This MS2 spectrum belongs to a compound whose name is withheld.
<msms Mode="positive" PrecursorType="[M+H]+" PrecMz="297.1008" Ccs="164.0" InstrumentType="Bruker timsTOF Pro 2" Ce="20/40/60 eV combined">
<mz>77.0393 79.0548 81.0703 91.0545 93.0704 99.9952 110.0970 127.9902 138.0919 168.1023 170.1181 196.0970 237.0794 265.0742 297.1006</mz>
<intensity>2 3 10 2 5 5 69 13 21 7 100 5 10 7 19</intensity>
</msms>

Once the [M+H]+ adduct is accounted for, M = 297.1008 - 1.0073 = 296.0935 Da.
Taking C14H17ClN2O3 from the 42 candidates at 10 ppm (+2.5 ppm error, RDBE 7).
Taking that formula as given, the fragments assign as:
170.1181 C9H16NO2+, loss of C5H2ClNO
138.0919 C8H12NO+, loss of C6H6ClNO2
127.9902 C5H3ClNO+, loss of C9H15NO2
110.0970 C7H12N+, loss of C7H6ClNO3
81.0703 C6H9+, loss of C8H9ClN2O3
Here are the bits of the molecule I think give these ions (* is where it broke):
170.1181 *N1CC2CCCC2(C(=O)OC)C1
127.9902 *C(=O)c1cc(Cl)c[nH]1
110.0970 *N1CC2CCCC2(*)C1
Output: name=methyl 2-(4-chloro-1H-pyrrole-2-carbonyl)-octahydrocyclopenta[c]pyrrole-3a-carboxylate; formula=C14H17ClN2O3; smiles=COC(=O)C12CCCC1CN(C(=O)c1cc(Cl)c[nH]1)C2
